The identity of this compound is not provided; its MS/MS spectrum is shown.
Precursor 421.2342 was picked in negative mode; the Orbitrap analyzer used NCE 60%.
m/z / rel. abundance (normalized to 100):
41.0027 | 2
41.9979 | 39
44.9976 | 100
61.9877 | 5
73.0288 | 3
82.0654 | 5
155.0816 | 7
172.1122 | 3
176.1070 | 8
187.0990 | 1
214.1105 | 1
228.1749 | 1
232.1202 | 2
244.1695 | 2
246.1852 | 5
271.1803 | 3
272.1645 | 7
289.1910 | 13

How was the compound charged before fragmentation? [M+HCOO]-. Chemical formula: C21H32N2O4. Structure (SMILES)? COC(=O)CCNC(=O)C(CC(C)C)NC(=O)c1ccc(C(C)(C)C)cc1.
